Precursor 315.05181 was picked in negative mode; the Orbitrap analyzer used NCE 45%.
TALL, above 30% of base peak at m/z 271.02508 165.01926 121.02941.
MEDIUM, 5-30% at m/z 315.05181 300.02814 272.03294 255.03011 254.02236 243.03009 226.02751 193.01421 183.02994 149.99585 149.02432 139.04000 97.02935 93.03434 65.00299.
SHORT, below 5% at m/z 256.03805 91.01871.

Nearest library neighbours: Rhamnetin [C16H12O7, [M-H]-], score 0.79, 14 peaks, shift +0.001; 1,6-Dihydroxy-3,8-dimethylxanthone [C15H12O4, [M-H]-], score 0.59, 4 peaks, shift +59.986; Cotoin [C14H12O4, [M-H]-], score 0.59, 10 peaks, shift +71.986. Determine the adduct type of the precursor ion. [M-H]-. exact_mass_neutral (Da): 316.0583. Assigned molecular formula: C16H12O7. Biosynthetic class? Shikimates and Phenylpropanoids > Flavonoids > Flavonols. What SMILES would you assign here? COc1cc(O)cc2oc(-c3ccc(O)c(O)c3)c(O)c(=O)c12. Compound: Azaleatin. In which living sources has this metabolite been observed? Rhododendron luteum, Rhododendron dauricum, Carya illinoinensis, among others.
